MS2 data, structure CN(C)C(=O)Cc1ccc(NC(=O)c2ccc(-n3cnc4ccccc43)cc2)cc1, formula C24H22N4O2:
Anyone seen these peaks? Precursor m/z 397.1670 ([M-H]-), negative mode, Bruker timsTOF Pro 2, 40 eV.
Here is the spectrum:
HIGH (> 30 %): 193.0769 [C13H9N2-]
MID (5–30 %): 397.1657 [C24H21N4O2-] / 325.1206 / 203.0824 [C11H11N2O2-] / 117.0451 [C7H5N2-]
LOW (≤ 5 %): 187.0511 [C10H7N2O2-] / 146.0608 [C9H8NO-]
Ion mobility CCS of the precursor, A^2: 223.7
